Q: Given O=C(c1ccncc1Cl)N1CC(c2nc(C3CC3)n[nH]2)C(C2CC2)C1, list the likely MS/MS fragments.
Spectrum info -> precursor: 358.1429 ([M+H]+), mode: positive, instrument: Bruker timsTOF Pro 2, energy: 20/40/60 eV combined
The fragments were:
Product m/z	I(rel) %
76.019	3
84.985	13
110.072	4
111.996	38
139.991	64
174.103	4
189.116	6
190.134	13
202.135	12
358.145	100
